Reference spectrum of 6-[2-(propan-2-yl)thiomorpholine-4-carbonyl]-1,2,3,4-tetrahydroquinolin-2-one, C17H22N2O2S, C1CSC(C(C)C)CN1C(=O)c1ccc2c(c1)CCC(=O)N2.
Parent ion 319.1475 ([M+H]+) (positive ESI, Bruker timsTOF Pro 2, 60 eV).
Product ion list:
77.039 102 C6H5+
91.054 479 C7H7+
104.050 333 C7H6N+
116.050 37 C8H6N+
117.058 402 C8H7N+
118.066 999 C8H8N+
128.051 21 C9H6N+
132.045 67 C8H6NO+
146.061 476 C9H8NO+
174.056 552 C10H8NO2+
